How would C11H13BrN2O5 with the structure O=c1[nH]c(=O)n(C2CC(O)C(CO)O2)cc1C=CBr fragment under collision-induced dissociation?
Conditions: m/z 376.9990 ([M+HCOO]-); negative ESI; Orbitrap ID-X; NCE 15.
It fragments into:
78.918, 0.58 = Br-; 240.910, 0.03; 330.992, 1.00 = C11H12BrN2O5-
